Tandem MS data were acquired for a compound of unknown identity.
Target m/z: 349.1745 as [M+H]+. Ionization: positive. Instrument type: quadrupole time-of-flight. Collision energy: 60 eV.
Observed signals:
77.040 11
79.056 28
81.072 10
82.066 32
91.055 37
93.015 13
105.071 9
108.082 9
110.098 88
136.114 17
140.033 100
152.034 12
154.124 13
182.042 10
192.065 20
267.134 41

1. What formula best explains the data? C16H23F3N2O3
2. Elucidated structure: C1(C2CCN(C(=O)C3CCC3)CC2)OCCC1NC(=O)C(F)(F)F
